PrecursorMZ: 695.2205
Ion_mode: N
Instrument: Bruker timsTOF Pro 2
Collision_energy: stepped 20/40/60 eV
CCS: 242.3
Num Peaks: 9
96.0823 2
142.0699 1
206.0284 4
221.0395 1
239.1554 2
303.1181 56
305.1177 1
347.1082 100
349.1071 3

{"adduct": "[2M-H]-", "formula": "C17H20N2O4S", "fragments": "206.0284 C10H8NO2S-", "smiles": "CCC1C(C(=O)O)CCN1S(=O)(=O)c1c(C)ccc2cccnc12"}
